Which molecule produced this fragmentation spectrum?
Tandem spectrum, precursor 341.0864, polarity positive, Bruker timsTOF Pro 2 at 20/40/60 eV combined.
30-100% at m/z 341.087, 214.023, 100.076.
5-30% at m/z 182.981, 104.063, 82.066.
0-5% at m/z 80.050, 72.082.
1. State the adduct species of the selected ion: [M+H]+
2. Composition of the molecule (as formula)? C15H21BrN2O2
3. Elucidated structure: c1(Br)ccc(CCN(C)C(=O)C2NCCOC2C)cc1
